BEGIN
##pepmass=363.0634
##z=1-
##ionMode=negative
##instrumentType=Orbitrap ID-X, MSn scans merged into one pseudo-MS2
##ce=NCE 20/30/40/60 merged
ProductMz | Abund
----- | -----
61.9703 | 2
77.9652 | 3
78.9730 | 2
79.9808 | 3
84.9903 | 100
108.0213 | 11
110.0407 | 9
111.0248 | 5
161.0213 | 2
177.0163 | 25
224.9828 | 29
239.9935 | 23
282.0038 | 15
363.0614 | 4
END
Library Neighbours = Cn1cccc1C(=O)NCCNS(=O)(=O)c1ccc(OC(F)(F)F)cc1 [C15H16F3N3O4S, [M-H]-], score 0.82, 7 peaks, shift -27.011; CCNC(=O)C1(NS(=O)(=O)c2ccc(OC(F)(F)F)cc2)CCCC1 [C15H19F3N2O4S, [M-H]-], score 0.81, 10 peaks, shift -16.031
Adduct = [M-H]-
Candidate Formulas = C14H15F3N2O4S (+0.6 ppm), C14H13ClF4N4O (-2.0 ppm), C10H19Cl2FN4O5 (-2.7 ppm), C13H20ClF3O4S (-4.4 ppm); 76 CHNOPSFCl formulas within 5 ppm
Formula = C14H15F3N2O4S
Fragments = 84.9903 CF3O-; 79.9808 H2NO2S-; 77.9652 NO2S-
Smiles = S(=O)(=O)(NCC(O)c1cccn1C)c1ccc(OC(F)(F)F)cc1
